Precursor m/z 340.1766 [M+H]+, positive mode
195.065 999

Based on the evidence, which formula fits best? C17H25NO6. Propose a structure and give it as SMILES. COC(=O)C(CC(C)C)NC(=O)c1cc(OC)c(OC)c(OC)c1. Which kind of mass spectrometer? Orbitrap ID-X. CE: NCE 20%.
